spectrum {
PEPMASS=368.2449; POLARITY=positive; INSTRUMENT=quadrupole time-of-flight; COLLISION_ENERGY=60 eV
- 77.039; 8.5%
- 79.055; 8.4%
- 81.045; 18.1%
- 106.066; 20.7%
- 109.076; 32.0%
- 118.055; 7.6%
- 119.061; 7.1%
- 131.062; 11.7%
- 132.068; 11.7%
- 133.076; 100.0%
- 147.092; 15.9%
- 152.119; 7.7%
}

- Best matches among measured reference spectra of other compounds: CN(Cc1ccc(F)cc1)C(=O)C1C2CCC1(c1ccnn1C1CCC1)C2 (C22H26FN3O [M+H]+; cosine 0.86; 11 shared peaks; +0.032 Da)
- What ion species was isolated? [M+H]+
- Neutral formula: C21H29N5O
- Which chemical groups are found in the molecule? amide; pyrazole
- Structural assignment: CC(C)n1nccc1C12CCC(C1)C2C(=O)N1CCCc2c(cnn2C)C1
